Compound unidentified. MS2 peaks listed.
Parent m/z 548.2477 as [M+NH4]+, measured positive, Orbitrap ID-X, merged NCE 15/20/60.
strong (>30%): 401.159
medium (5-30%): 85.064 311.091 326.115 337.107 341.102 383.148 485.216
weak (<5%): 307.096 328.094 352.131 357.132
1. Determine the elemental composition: C28H34O10
2. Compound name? Gomisin D
3. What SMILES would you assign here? COc1cc2c(c(OC)c1OC)-c1c3cc4c(c1OCC(C)C(C)(O)C(=O)OC2C(C)(O)C(C)C3)OCO4
4. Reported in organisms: Schisandra chinensis, Schisandra neglecta
